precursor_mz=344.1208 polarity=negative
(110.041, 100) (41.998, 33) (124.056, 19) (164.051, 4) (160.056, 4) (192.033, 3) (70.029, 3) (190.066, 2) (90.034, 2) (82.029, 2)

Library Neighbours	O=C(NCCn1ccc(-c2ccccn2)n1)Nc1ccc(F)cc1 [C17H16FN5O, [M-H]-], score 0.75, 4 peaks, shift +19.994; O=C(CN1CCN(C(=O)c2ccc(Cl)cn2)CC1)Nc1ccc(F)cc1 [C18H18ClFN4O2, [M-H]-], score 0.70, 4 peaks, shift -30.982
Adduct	[M-H]-
Formula	C18H17F2N3O2
Fragments	124.056 C7H7FN-, 110.041 C6H5FN-, 41.998 CNO-
Smiles	Cc1cc(N2CCC(NC(=O)Nc3ccc(F)cc3)C2=O)ccc1F
Name	3-[1-(4-FLUORO-3-METHYLPHENYL)-2-OXOPYRROLIDIN-3-YL]-1-(4-FLUOROPHENYL)UREA
Instrument	Orbitrap ID-X
Collision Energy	NCE 60%
